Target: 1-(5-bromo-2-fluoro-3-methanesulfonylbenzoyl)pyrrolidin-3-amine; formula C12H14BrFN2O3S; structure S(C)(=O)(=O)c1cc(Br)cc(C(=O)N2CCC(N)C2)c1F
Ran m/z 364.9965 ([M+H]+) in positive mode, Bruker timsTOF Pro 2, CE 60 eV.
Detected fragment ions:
minor, up to 5%: 160.9403; 215.9213; 216.9298
moderate, 5 to 30%: 93.0138; 152.9340; 187.9276
major, over 30%: 171.9325 [C6H2BrF+]; 199.9272 [C7H2BrFO+]; 278.9127 [C8H5BrFO3S+]
Ion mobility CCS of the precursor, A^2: 191.4
